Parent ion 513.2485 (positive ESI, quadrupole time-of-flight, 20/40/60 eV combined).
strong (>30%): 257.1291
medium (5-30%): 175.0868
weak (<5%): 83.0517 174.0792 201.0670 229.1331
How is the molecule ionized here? [2M+H]+. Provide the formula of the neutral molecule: C15H16N2O2. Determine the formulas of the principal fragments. 257.1291 C15H17N2O2+, 201.0670 C11H9N2O2+, 175.0868 C10H11N2O+. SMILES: CC1CC1C(=O)Nc1cccc2c(=O)n(C)ccc12. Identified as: 2-methyl-N-(2-methyl-1-oxo-1,2-dihydroisoquinolin-5-yl)cyclopropane-1-carboxamide.
